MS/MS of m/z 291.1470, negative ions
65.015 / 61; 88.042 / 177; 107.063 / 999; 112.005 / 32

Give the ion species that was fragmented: [M-H]-. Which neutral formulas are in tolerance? C11H21FN4O4 (-1.4 ppm), C14H20N4O3 (+2.5 ppm), C13H24O7 (+7.1 ppm), C14H23ClF2N2 (+8.5 ppm), C11H24N4O3S (-9.0 ppm); 15 CHNOPSFCl formulas within 10 ppm. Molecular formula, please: C14H20N4O3. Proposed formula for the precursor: C14H19N4O3-. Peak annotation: 107.063 C6H7N2-, 88.042 C3H6NO2-, 65.015 C3HN2-. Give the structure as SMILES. COCC(=O)N1CCN(C(=O)c2cc(C3CC3)[nH]n2)CC1. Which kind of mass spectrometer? Bruker timsTOF Pro 2. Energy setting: 60 eV. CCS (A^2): 177.2.
